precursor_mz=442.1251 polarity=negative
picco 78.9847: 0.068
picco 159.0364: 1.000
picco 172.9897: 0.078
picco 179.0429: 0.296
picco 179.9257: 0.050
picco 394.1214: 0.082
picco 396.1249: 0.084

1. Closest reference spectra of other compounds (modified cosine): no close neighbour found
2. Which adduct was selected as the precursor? [M+HCOO]-
3. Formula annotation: C18H21F2N3O3S
4. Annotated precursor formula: C19H22F2N3O5S-
5. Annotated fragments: 179.0429 C9H5F2N2-; 159.0364 C9H4FN2-
6. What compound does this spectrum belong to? 1-(2,4-difluorophenyl)-N-[4-(methanesulfonylmethyl)cyclohexyl]-1H-pyrazole-3-carboxamide
7. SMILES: CS(=O)(=O)CC1CCC(NC(=O)c2ccn(-c3ccc(F)cc3F)n2)CC1
8. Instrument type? Bruker timsTOF Pro 2
9. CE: 40 eV
10. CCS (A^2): 202.9
